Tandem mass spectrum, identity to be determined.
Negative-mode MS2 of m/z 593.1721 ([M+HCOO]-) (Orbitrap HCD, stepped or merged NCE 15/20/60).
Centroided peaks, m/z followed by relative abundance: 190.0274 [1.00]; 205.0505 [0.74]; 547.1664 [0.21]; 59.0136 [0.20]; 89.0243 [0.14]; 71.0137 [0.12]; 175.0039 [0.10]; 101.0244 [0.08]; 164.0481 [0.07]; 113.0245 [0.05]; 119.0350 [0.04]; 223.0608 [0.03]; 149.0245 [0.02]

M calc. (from [M+HCOO]-): 593.1721 - 44.9982 = 548.1739 Da
Within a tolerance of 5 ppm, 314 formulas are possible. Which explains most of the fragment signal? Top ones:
C17H25FN10O10 0.0 ppm, 100%
C23H32O15 -0.4 ppm, 100%
C36H24N2O4 +0.5 ppm, 100%
Tie-break: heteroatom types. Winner C23H32O15 (-0.4 ppm, RDBE 8); runner-up C36H24N2O4 needs more element kinds.
With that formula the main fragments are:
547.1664 C23H31O15-, loss of formic acid from the adduct (CH2O2)
205.0505 C11H9O4-, loss of C13H24O13
190.0274 C10H6O4-, loss of C14H27O13
89.0243 C3H5O3-, loss of C21H28O14
59.0136 C2H3O2-, loss of C22H30O15; acetate or sugar cross-ring ion
Compound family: Phenylpropanoids and polyketides > Cinnamic acids and derivatives > Hydroxycinnamic acids and derivatives
Source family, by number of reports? Polygalaceae
Identification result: Sibiricose A6 (C23H32O15) with SMILES COc1cc(C=CC(=O)OC2C(O)C(CO)OC2(CO)OC2OC(CO)C(O)C(O)C2O)cc(OC)c1O.
